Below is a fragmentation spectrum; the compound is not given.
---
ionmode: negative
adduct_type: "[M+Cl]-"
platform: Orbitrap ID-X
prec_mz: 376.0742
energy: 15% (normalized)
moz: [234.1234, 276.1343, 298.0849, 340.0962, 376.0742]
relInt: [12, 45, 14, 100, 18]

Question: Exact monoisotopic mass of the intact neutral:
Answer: 341.1045
Question: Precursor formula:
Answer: C14H19ClN3O5S-
Question: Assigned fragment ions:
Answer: 340.0962 C14H18N3O5S-; 276.1343 C14H18N3O3-; 234.1234 C12H16N3O2-
Question: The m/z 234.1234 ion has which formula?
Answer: C12H16N3O2-
Question: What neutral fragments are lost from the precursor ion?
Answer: ClH (hydrogen chloride) to 340.0962
Question: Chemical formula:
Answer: C14H19N3O5S
Question: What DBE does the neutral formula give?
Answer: 7
Question: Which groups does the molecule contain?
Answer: ester; amide; aniline nitrogen; sulfonamide; benzene ring
Question: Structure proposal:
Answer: CC(=O)OC(C)(C)C(=O)Nc1ccc2c(c1)N(C)S(=O)(=O)N2C
